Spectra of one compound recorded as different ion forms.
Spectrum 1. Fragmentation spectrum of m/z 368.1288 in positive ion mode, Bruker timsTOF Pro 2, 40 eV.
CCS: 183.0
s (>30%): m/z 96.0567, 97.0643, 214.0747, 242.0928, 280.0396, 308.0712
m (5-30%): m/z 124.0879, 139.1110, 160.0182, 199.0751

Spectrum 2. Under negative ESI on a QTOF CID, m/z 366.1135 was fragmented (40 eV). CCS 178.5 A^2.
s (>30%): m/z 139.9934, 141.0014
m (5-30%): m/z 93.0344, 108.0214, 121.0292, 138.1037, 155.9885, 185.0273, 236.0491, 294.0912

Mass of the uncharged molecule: 367.1215 from 368.1288 as [M+H]+, 367.1208 from 366.1135 as [M-H]-.
1. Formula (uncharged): C16H21N3O5S
2. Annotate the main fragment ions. from the [M+H]+ precursor, 308.0712 C13H14N3O4S+; 280.0396 C11H10N3O4S+; 124.0879 C6H10N3+; 96.0567 C4H6N3+
3. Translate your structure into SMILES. CCOc1ccc(S(=O)(=O)Nc2cc(C)n(C(C)C)n2)cc1C(=O)O
4. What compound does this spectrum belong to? 2-ethoxy-5-{[5-methyl-1-(propan-2-yl)-1H-pyrazol-3-yl]sulfamoyl}benzoic acid
